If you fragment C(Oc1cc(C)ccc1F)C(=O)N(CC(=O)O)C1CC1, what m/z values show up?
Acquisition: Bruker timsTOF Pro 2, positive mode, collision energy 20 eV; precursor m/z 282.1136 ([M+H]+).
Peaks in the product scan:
small peaks:
70.0656 [C4H8N+] 91.0547 [C7H7+] 109.0452 [C7H6F+] 167.0873
mid-size peaks:
100.0761 [C5H10NO+] 111.0611 [C7H8F+] 116.0709 [C5H10NO2+] 208.1135 [C12H15FNO+] 236.1087 [C13H15FNO2+] 254.1192 [C13H17FNO3+] 282.1143 [C14H17FNO4+]
big peaks:
128.0710 [C6H10NO2+] 139.0561 [C8H8FO+]
Ion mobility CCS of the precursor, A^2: 162.6
